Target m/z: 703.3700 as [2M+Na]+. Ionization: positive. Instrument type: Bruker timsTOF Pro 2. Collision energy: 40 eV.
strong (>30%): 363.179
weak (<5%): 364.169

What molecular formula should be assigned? C19H24N4O2.
